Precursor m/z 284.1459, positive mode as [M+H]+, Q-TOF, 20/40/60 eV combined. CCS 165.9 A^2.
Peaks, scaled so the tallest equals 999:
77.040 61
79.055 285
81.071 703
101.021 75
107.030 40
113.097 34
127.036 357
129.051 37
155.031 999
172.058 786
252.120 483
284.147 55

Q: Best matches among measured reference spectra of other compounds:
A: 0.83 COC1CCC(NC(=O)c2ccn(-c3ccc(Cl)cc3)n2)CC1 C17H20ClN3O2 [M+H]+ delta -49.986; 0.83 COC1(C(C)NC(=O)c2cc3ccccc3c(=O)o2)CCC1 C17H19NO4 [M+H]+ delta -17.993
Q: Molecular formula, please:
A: C15H19F2NO2
Q: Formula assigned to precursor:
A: C15H20F2NO2+
Q: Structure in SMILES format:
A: C1CC(NC(=O)c2cc(F)c(C)cc2F)CCC1OC
